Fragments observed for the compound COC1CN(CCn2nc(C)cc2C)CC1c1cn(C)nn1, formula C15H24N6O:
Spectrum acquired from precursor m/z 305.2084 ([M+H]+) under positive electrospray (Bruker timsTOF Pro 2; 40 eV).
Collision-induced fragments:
68.0496/19(C4H6N+) 82.0651/25(C5H8N+) 93.0577/15(C6H7N+) 94.0656/53(C6H8N+) 96.0812/26(C6H10N+) 106.0655/27(C7H8N+) 107.0673/41 108.0800/50(C7H10N+) 111.0682/23 118.0656/17 123.0922/36(C7H11N2+) 124.0760/20(C7H10NO+) 126.0918/25(C7H12NO+) 134.0842/29(C8H10N2+) 149.1079/33(C9H13N2+) 209.1403/100(C10H17N4O+).
